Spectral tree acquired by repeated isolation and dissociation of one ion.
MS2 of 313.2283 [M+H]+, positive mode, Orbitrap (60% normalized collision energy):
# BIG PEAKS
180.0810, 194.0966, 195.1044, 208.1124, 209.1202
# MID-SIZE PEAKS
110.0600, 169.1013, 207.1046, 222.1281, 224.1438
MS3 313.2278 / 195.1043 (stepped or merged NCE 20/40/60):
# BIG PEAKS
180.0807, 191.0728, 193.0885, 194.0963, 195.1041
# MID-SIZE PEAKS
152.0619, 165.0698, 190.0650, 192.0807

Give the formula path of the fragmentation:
C20H29N2O+, minus C6H16NO gives C14H13N+
Question: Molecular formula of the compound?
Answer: C20H28N2O
Question: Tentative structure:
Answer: n1ccc(C(OCCN(C)C)c2c(CC)cccc2CC)cc1
